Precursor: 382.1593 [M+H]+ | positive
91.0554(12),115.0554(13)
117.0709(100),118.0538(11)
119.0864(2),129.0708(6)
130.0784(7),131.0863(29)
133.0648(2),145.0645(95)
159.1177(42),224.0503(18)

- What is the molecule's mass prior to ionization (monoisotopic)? 381.1511
- Deduce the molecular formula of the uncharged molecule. C21H23N3O2S
- What's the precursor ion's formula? C21H24N3O2S+
- Assign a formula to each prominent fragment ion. 159.1177 C12H15+, 131.0863 C10H11+, 130.0784 C10H10+, 129.0708 C10H9+, 117.0709 C9H9+, 115.0554 C9H7+, 91.0554 C7H7+
- Notable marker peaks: 91.0554 = benzyl/tropylium
- SMILES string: CC(Nc1ncnc2ccc(S(C)(=O)=O)cc12)c1ccc2c(c1)CCCC2
- Instrument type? Bruker timsTOF Pro 2
- CE: 60 eV
- CCS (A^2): 202.1
